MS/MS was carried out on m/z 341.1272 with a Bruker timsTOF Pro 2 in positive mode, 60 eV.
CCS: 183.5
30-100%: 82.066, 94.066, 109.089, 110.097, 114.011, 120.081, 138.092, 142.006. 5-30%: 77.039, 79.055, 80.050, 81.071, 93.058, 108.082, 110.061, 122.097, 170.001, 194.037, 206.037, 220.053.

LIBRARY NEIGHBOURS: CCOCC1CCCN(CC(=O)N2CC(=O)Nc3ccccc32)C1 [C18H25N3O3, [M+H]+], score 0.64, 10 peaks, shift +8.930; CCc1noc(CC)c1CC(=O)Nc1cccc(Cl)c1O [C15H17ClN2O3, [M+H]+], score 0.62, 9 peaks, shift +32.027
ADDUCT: [M+H]+
FORMULA: C16H21ClN2O4
FRAGMENTS: 142.006 C6H5ClNO+, 138.092 C8H12NO+, 114.011 C5H5ClN+, 110.097 C7H12N+, 82.066 C5H8N+
SMILES: COC(=O)C(C)N1CCC(C(=O)Nc2cc(Cl)ccc2O)CC1
